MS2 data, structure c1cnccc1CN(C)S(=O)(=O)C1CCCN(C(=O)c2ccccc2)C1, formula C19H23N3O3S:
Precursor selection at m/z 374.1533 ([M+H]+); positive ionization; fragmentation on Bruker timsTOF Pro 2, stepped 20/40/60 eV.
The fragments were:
strong (>30%): 105.034 122.084 310.192 121.076 107.061 77.038
medium (5-30%): 374.154 188.107 279.150 80.049
weak (<5%): 295.167 267.149
